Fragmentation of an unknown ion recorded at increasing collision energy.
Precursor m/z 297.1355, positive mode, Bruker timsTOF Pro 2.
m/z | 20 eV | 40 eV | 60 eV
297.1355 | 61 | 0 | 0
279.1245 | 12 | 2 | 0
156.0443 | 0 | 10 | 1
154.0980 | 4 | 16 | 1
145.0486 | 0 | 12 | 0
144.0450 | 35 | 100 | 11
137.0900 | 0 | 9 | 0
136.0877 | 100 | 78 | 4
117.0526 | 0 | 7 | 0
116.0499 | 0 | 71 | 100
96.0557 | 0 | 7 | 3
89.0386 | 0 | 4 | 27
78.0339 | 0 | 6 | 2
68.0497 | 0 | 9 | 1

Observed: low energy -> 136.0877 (C7H10N3+) base peak; high energy -> 116.0499 (C8H6N+) base peak.
{"adduct": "[M+H]+", "fragments": "279.1245 C16H15N4O+; 154.0980 C7H12N3O+; 144.0450 C9H6NO+; 136.0877 C7H10N3+; 116.0499 C8H6N+", "formula": "C16H16N4O2", "smiles": "Cc1nnc(COC(=O)c2cccc3cc[nH]c23)n1C1CC1"}
